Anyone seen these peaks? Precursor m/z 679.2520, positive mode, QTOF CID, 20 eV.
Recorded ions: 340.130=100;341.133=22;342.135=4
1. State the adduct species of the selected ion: [2M+H]+
2. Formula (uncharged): C18H17N3O4
3. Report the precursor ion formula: C36H35N6O8+
